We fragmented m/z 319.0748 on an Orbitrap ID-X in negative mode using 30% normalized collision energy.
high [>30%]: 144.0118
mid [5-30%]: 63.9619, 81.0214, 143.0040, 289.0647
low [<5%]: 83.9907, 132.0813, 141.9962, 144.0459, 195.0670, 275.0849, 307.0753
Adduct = [M-H]-
Neutral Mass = 320.0831
Precursor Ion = C15H15N2O4S-
Fragments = 289.0647 C14H13N2O3S-, 144.0118 C5H6NO2S-, 143.0040 C5H5NO2S-, 81.0214 C4H3NO-, 63.9619 O2S-
Neutral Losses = CH2O (formaldehyde) to 289.0647
Formula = C15H16N2O4S
Rdbe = 9
Groups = carboxylic acid; aniline nitrogen; sulfonamide; benzene ring
Smiles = Cn1cc(S(=O)(=O)N2CCCc3ccccc32)cc1C(=O)O
